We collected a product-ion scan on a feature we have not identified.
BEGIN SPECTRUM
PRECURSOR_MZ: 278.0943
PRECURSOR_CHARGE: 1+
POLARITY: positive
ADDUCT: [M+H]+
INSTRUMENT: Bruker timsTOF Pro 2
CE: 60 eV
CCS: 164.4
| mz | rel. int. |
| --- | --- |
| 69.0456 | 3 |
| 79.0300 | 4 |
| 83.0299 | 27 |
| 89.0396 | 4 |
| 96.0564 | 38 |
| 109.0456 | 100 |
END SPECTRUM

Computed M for [M+H]+: 278.0943 - 1.0073 = 277.0870
33 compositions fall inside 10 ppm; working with C13H12FN3O3 (+2.7 ppm; RDBE 9).
Consistent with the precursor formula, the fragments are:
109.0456 C7H6F+, loss of C6H7N3O3; fluorobenzyl
69.0456 C3H5N2+, loss of C10H8FNO3
Candidate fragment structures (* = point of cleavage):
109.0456 *Cc1cccc(F)c1
69.0456 *c1ccn(*)n1
ID: C(C(=O)O)n1ccc(NC(=O)Cc2cccc(F)c2)n1  FORMULA: C13H12FN3O3
